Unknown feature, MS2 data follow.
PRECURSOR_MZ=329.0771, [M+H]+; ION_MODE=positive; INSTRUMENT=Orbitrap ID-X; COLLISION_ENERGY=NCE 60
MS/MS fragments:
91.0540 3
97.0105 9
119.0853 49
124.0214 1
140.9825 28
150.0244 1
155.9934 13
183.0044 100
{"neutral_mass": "328.0704", "fragments": "183.0044 C7H7N2S2+; 119.0853 C9H11+; 91.0540 C7H7+", "diagnostic_ions": "91.0540 = benzyl/tropylium", "formula": "C17H16N2OS2", "rdbe": "11", "smiles": "Cc1ccc(CC(=O)Nc2nc(-c3cccs3)cs2)c(C)c1"}
